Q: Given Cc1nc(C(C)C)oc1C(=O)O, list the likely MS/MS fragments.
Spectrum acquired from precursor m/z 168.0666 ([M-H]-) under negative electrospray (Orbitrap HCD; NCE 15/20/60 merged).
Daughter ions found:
abundant, >30% at m/z 124.0764 [C7H10NO-],55.0185.
less abundant, 5-30% at m/z 168.0663 [C8H10NO3-],83.0498.
